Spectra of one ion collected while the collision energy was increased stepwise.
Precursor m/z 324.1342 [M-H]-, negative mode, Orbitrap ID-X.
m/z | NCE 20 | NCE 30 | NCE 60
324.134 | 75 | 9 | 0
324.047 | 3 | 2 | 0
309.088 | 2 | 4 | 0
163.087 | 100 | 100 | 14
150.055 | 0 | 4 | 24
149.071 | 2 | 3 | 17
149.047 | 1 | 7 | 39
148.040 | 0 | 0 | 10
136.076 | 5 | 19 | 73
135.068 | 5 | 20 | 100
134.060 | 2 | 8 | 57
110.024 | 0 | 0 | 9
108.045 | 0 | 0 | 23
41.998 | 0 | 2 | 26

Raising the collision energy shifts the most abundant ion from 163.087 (C9H11N2O-) to 135.068 (C8H9NO-).
{"fragments": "163.087 C9H11N2O-; 150.055 C8H8NO2-; 149.071 C8H9N2O-; 149.047 C8H7NO2-; 136.076 C8H10NO-; 135.068 C8H9NO-; 134.060 C8H8NO-; 41.998 CNO-", "formula": "C18H19N3O3", "smiles": "CC(=O)c1ccc(NC(=O)Cn2nc3c(cc2=O)CCCC3)cc1"}
